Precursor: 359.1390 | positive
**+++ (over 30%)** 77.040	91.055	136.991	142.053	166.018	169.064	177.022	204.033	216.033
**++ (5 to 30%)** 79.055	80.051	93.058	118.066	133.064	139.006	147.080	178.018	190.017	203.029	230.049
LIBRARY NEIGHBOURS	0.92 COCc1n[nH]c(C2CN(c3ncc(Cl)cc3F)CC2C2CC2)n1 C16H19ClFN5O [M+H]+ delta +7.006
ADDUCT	[M+H]+
FORMULA	C17H19ClN6O
FRAGMENTS	204.033 C10H7ClN3+; 166.018 C7H5ClN3+; 136.991 C6H2ClN2+
GROUPS	methoxy, nitrile, pyridine, pyrrolidine, aryl chloride
SMILES	Clc1ccc(N2CC(c3nc(COC)n[nH]3)C(C3CC3)C2)nc1C#N
INSTRUMENT	Bruker timsTOF Pro 2
COLLISION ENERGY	60 eV
CCS	181.1
